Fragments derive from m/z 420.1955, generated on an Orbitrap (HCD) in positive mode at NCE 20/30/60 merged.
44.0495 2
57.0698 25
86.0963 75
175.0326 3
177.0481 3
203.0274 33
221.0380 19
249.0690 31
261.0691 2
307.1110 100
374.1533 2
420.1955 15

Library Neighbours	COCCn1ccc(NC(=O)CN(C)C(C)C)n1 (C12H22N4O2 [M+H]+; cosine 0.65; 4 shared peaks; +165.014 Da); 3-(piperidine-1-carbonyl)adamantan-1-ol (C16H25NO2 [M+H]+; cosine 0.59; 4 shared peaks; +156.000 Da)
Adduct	[M+H]+
Neutral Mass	419.1879
Candidate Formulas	C21H29N3O4S (+0.8 ppm), C20H27FN5O2P (-1.0 ppm), C13H29Cl2F2N9 (-2.1 ppm), C16H30ClN7O2S (+2.9 ppm), C14H23F6N7O (+3.3 ppm); 60 CHNOPSFCl formulas within 5 ppm
Formula	C21H29N3O4S
Precursor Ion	C21H30N3O4S+
Fragments	307.1110 C15H19N2O3S+; 203.0274 C10H7N2OS+; 86.0963 C5H12N+
Smiles	CCOC(=O)c1sc2nc3c(cc2c1NC(=O)CNCC(C)C)COC(C)(C)C3
